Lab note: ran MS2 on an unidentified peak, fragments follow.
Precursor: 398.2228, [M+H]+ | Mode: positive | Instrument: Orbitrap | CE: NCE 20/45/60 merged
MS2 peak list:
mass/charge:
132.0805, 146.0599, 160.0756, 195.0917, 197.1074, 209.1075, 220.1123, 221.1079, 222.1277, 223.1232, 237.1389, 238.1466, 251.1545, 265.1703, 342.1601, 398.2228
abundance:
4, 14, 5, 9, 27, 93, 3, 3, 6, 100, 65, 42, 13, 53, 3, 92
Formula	C26H27N3O
Smiles	c1(OCCN2CCC(C)(C)c3cc(-c4cccnc4)ccc32)ccc2[nH]ccc2c1
Name	STAT5-IN-2
